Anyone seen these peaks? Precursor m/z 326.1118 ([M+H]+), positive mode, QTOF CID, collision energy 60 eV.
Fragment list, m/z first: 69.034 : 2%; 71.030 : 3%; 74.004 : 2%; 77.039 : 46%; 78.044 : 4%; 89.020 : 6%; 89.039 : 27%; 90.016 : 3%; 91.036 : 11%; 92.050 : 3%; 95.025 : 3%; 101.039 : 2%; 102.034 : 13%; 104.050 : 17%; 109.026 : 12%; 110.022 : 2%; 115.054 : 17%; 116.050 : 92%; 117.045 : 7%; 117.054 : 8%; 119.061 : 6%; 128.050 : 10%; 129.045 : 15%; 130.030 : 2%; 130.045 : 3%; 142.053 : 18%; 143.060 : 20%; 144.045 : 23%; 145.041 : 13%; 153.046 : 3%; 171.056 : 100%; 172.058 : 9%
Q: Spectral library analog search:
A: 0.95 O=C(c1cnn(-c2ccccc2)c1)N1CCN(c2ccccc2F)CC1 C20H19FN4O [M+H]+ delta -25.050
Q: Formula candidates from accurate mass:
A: C12H24ClN3OS2 (-1.3 ppm), C7H16ClF4N7O (+1.3 ppm), C15H14F3N3O2 (+2.2 ppm), C13H19F3NO3P (-2.9 ppm), C14H19ClF3NO2 (-3.4 ppm); 59 CHNOPSFCl formulas within 10 ppm
Q: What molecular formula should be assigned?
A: C15H14F3N3O2
Q: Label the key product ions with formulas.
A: 171.056 C10H7N2O+, 143.060 C9H7N2+, 142.053 C9H6N2+, 128.050 C9H6N+, 109.026 C4H4F3+, 91.036 C4H5F2+, 89.020 C4H3F2+, 77.039 C6H5+
Q: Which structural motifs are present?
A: amide; alcohol; benzene ring; pyrrolidine; pyrazole; trifluoromethyl
Q: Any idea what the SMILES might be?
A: O=C(c1cnn(-c2ccccc2)c1)N1CCC(O)(C(F)(F)F)C1
Q: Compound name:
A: 1-(1-phenyl-1H-pyrazole-4-carbonyl)-3-(trifluoromethyl)pyrrolidin-3-ol
